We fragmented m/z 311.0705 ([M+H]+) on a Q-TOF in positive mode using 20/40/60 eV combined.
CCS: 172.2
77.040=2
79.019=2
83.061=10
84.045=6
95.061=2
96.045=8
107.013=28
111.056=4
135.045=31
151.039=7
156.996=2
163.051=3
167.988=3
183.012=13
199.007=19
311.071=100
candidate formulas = C13H14N2O5S (+2.8 ppm), C18H11FO4 (-2.9 ppm), C14H7FN6O2 (+5.7 ppm), C9H18Cl2F2N2O3 (-9.8 ppm); 77 CHNOPSFCl formulas within 10 ppm
formula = C13H14N2O5S
name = N-[(4-methyl-1,3-oxazol-5-yl)methyl]-2,3-dihydro-1,4-benzodioxine-6-sulfonamide
smiles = c1c(S(=O)(=O)NCc2ocnc2C)ccc2c1OCCO2
